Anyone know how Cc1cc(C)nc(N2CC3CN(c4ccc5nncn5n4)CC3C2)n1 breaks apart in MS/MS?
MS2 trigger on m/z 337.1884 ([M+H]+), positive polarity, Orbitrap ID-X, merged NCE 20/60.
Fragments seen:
mass	norm. int.	label
337.188	1.00	C17H21N8+
150.103	0.21	C8H12N3+
136.087	0.12	C7H10N3+
121.051	0.12	C5H5N4+
174.103	0.08	C10H12N3+
188.118	0.07	C11H14N3+
162.077	0.05	C7H8N5+
109.076	0.04	C6H9N2+
148.062	0.04	C6H6N5+
186.103	0.03	C11H12N3+
82.065	0.03	C5H8N+
124.087	0.02	C6H10N3+
44.049	0.02	C2H6N+
